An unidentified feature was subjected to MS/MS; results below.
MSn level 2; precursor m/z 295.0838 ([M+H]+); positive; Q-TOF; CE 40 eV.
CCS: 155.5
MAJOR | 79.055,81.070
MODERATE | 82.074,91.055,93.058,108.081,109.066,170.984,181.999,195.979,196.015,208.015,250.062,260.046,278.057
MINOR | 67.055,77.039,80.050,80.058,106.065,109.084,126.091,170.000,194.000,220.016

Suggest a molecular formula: C10H13F3N4OS. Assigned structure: CC1CCC(C(N)=O)CN1c1nnc(C(F)(F)F)s1. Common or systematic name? 6-methyl-1-[5-(trifluoromethyl)-1,3,4-thiadiazol-2-yl]piperidine-3-carboxamide.
